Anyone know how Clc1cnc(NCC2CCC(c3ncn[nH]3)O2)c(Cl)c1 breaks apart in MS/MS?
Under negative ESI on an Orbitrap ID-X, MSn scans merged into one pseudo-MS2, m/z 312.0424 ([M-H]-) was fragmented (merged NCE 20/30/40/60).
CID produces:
peaks = [(41.0144, 0.06), (66.0349, 0.12, "C4H4N-"), (81.0333, 0.03, "C3H3N3-"), (94.0411, 0.04, "C4H4N3-"), (96.0203, 0.03, "C3H2N3O-"), (107.0490, 0.02, "C5H5N3-"), (108.0567, 1.00, "C5H6N3-"), (124.9913, 0.15, "C5H2ClN2-"), (160.9679, 0.15, "C5H3Cl2N2-"), (202.9786, 0.03, "C7H5Cl2N2O-"), (312.0438, 0.33, "C12H12Cl2N5O-")]
